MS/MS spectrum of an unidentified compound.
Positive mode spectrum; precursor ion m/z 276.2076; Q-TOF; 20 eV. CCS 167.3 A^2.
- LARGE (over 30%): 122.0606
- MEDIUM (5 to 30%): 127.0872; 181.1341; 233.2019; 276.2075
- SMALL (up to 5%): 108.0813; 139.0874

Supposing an [M+H]+ ion, M works out to 276.2076 - 1.0073 = 275.2003 Da.
5 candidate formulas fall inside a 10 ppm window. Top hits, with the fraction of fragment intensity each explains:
C16H25N3O +2.0 ppm, 100%
C13H26FN3O2 -2.1 ppm, 7%
C14H30NO2P -4.0 ppm, 0%
C15H30ClNO -4.6 ppm, 0%
C9H22FN9 +7.6 ppm, 2%
Fragment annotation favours C16H25N3O, with a +2.0 ppm error and RDBE of 6.
MS2 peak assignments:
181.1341 C10H17N2O+, loss of C6H9N
139.0874 C7H11N2O+, loss of C9H15N
127.0872 C6H11N2O+, loss of C10H15N
122.0606 C7H8NO+, loss of C9H18N2
Record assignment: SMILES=Cc1ccc(C(=O)N2CCC(NCC3CC3)CC2)n1C; formula=C16H25N3O
